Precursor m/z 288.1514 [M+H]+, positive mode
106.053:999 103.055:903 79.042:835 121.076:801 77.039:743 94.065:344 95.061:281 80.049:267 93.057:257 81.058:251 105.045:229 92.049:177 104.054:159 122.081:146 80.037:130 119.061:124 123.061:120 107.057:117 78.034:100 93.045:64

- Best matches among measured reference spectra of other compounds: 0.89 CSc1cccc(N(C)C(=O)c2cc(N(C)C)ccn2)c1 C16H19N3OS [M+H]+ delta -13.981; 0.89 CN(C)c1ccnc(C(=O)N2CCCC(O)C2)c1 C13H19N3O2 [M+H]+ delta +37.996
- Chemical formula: C16H18FN3O
- formula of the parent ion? C16H19FN3O+
- Characteristic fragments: 77.039 = phenyl
- Any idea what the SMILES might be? CN(C)c1ccnc(C(=O)NCCc2ccc(F)cc2)c1
- MS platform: Bruker timsTOF Pro 2
- Which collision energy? 60 eV
- Collision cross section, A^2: 165.1
